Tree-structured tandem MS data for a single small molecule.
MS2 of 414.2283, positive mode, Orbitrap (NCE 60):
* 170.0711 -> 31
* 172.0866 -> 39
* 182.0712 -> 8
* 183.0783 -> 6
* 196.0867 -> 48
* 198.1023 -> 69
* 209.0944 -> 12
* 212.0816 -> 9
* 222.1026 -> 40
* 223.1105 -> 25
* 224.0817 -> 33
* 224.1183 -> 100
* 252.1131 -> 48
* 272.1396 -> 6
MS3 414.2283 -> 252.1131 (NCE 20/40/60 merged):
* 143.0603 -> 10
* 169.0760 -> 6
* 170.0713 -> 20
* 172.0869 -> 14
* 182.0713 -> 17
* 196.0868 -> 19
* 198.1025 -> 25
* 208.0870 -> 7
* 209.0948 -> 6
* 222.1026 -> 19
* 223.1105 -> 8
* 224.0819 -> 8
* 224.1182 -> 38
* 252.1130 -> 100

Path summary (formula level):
C25H28N5O+ -(C10H14N2)-> C15H14N3O+
ADDUCT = [M+H]+
FORMULA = C25H27N5O
NAME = 2-[3-(4-PHENYLPIPERAZINE-1-CARBONYL)PHENYL]-3-(PYRROLIDIN-1-YL)PYRAZINE
SMILES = C1CN(C(=O)c2cccc(-c3nccnc3N3CCCC3)c2)CCN1c1ccccc1
